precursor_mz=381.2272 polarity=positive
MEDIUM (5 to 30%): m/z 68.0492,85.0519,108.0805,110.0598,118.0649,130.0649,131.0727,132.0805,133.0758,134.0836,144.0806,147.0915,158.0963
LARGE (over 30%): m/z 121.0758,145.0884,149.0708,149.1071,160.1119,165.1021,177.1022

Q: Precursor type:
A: [M+H]+
Q: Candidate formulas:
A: C17H28F4N4O (0.0 ppm), C15H25FN10O (+0.6 ppm), C18H33FO7 (-2.9 ppm), C22H28N4O2 (-3.4 ppm); 22 CHNOPSFCl formulas within 5 ppm
Q: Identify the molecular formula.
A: C22H28N4O2
Q: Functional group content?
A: amide, aniline nitrogen, benzene ring, pyridine, morpholine
Q: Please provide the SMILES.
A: CN(C)c1ccc(C2(C(=O)NCc3cccnc3N3CCOCC3)CC2)cc1
Q: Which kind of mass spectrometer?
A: Orbitrap ID-X
Q: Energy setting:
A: NCE 60
